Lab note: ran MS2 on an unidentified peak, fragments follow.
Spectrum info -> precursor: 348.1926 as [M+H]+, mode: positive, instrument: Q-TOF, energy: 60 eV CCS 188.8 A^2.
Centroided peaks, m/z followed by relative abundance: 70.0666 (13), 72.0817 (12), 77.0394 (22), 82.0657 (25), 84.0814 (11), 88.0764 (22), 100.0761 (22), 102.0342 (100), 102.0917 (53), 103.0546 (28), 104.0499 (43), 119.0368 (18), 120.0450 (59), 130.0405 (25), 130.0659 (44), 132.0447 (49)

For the [M+H]+ case the neutral comes to 348.1926 - 1.0073 = 347.1853 Da.
Only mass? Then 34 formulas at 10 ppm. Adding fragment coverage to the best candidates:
C18H25N3O4 +2.4 ppm, 98%
C16H22FN7O -4.8 ppm, 98%
C23H25NO2 -9.2 ppm, 93%
Result: C18H25N3O4 (+2.4 ppm, RDBE 8). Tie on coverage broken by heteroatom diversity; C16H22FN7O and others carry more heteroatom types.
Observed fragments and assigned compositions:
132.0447 C8H6NO+, loss of C10H20N2O3
130.0659 C9H8N+, loss of C9H18N2O4
120.0450 C7H6NO+, loss of C11H20N2O3
104.0499 C7H6N+, loss of C11H20N2O4
103.0546 C8H7+, loss of C10H19N3O4
102.0917 C5H12NO+, loss of C13H14N2O3
102.0342 C7H4N+, loss of C11H22N2O4
Substructure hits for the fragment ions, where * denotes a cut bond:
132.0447 *COc1ccc(C#N)cc1
120.0450 *Oc1ccc(C#N)cc1
104.0499 *c1ccc(C#N)cc1
102.0917 *CCN(*)CCOC
Taken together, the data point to 4-{2-hydroxy-3-[4-(2-methoxyethyl)-3-oxo-1,4-diazepan-1-yl]propoxy}benzonitrile (C18H25N3O4; COCCN1CCCN(CC(O)COc2ccc(C#N)cc2)CC1=O).
